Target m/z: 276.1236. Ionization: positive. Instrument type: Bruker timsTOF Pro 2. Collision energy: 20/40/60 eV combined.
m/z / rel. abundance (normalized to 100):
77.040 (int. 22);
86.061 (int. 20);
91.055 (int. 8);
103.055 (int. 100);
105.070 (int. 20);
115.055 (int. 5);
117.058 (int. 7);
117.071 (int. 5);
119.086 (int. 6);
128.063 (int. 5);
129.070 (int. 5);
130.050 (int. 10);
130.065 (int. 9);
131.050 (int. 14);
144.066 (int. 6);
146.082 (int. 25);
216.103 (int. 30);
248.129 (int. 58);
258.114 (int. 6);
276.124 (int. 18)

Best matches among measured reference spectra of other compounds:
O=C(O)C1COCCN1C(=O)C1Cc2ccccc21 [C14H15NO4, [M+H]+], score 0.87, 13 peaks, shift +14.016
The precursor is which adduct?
[M+H]+
Proposed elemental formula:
C15H17NO4
Fragment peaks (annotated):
248.129 C14H18NO3+, 216.103 C13H14NO2+, 146.082 C6H12NO3+, 103.055 C8H7+, 77.040 C6H5+
Any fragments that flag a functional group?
91.055 = benzyl/tropylium, 77.040 = phenyl
Ring/double-bond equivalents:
8
Annotation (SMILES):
OC(=O)CC1COCCN1C(=O)C1Cc2ccccc21
